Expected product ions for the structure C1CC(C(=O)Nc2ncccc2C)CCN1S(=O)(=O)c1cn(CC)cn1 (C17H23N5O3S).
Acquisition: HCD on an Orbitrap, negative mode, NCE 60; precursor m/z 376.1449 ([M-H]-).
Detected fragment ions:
30-100%	107.0608 [C6H7N2-]; 174.0332; 159.0224
5-30%	146.0022; 95.0606
